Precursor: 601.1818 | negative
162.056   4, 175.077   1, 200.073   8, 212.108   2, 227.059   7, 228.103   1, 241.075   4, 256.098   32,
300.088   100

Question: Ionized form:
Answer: [2M-H]-
Question: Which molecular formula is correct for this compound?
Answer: C16H15NO5
Question: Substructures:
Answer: carboxylic acid, amide, benzene ring, furan
Question: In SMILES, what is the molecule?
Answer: Cc1oc(CNC(=O)c2ccc3c(c2)CCO3)cc1C(=O)O
Question: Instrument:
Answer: Bruker timsTOF Pro 2
Question: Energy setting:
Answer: stepped 20/40/60 eV
Question: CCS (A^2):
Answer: 242.9
